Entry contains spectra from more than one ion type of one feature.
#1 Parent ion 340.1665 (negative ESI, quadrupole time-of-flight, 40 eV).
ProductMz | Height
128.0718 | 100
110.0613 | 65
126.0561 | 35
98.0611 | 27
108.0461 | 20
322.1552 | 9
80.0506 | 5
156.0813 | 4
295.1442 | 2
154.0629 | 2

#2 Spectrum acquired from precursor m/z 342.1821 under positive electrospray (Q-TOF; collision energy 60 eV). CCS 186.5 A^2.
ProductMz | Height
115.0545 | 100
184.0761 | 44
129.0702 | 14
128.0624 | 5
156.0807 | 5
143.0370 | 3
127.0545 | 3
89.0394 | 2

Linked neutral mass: 341.1738 from 340.1665 as [M-H]-; 341.1748 from 342.1821 as [M+H]+
formula: C19H23N3O3
fragments: from the [M+H]+ precursor, 184.0761 C12H10NO+, 156.0807 C11H10N+
smiles: C1CC(CNC(=O)c2ccc(-c3ccccc3)n2C)(C(N)=O)CCO1
